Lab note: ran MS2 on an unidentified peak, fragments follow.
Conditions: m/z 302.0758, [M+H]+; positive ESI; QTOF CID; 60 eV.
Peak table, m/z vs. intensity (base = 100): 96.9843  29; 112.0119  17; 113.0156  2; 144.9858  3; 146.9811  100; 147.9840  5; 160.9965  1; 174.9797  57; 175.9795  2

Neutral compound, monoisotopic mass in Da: 301.0681. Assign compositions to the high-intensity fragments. 146.9811 C6H2ClF2+; 112.0119 C6H2F2+. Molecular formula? C14H14ClF2NO2. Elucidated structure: O=C(c1cc(F)c(Cl)cc1F)N1CCCC2CC21CO.
